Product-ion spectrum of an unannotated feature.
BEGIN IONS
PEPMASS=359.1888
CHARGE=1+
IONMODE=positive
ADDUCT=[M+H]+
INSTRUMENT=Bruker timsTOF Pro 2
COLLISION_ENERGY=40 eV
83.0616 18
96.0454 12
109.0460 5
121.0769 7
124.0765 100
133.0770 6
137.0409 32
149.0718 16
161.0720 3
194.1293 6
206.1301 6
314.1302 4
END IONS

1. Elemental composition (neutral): C19H23FN4O2
2. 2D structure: CCN1C(=O)CC(CNC(=O)c2cc(F)ccc2C)C1c1nccn1C
